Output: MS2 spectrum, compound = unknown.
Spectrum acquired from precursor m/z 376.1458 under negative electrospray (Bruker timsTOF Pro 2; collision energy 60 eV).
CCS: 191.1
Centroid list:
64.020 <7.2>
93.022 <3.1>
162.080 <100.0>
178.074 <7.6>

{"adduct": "[M-H]-", "fragments": "64.020 C4H2N-", "formula": "C17H23N5O3S", "rdbe": "9", "groups": "amide, sulfonamide, pyrrolidine, imidazole", "smiles": "C1CCN(C(=O)c2cc(S(=O)(=O)N(Cc3nccn3C)C3CC3)c[nH]2)C1"}
